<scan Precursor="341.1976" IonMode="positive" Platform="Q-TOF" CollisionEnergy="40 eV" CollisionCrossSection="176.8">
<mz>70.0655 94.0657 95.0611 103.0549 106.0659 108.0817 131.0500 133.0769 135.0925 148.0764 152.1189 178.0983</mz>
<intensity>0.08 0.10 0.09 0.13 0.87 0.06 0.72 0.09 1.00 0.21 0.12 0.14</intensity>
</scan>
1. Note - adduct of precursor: [M+H]+
2. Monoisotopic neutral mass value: 340.1899
3. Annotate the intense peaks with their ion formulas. 178.0983 C9H12N3O+; 148.0764 C9H10NO+; 135.0925 C8H11N2+; 131.0500 C9H7O+; 106.0659 C7H8N+
4. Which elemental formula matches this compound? C19H24N4O2
5. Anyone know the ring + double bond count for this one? 10
6. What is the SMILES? CC(=O)NC(CC(=O)N1CCCC1c1cnn(C)c1)c1ccccc1
